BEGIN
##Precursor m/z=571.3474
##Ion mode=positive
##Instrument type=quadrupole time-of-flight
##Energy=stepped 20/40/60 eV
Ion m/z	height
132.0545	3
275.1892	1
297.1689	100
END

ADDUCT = [2M+Na]+
FORMULA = C15H22N4O
FRAGMENTS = 297.1689 C15H22N4NaO+
SMILES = O=C(NCCn1cnnc1C1CC1)C1CC12CCCC2
